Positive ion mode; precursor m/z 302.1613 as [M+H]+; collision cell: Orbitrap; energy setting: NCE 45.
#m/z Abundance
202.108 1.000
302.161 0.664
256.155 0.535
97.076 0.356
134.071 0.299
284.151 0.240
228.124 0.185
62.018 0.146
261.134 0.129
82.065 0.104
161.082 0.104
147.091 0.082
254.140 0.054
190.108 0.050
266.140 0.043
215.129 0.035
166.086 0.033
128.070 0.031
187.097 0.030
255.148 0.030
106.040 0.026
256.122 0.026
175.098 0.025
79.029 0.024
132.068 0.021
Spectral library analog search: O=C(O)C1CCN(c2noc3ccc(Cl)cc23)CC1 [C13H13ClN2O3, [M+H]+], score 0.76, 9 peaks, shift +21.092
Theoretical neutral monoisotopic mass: 301.1539
Formulas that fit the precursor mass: C15H19N5O2 (+0.5 ppm), C12H23ClF3N3 (+2.5 ppm), C10H22F3N5S (-2.6 ppm), C9H25Cl2N7 (-2.7 ppm), C10H19F4N5O (+4.8 ppm); 12 CHNOPSFCl formulas within 5 ppm
Composition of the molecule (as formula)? C15H19N5O2
Elemental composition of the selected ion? C15H20N5O2+
Label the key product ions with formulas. 284.151 C15H18N5O+, 256.155 C14H18N5+, 202.108 C10H12N5+, 134.071 C7H8N3+, 97.076 C5H9N2+
